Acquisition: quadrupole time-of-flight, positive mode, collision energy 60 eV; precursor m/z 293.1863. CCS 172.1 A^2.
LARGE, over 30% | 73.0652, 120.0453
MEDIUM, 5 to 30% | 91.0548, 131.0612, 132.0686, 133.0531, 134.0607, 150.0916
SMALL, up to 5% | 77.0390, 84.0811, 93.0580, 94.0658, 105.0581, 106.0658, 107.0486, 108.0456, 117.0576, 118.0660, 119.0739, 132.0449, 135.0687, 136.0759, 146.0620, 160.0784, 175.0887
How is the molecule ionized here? [M+H]+
Neutral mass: 292.1787
Composition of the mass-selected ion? C16H25N2O3+
Which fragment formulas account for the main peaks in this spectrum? 134.0607 C8H8NO+; 132.0686 C8H8N2+; 120.0453 C7H6NO+; 91.0548 C7H7+; 73.0652 C4H9O+
Which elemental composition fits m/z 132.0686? C8H8N2+
Mass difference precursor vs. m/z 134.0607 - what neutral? C8H17NO2
What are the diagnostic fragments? 77.0390 = phenyl
Which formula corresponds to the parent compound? C16H24N2O3
What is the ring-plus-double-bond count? 6
Substructures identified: amide; methoxy; aniline nitrogen; benzene ring; piperazine
Q: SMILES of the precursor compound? COc1ccccc1N1CCN(C(=O)C(C)(C)OC)CC1
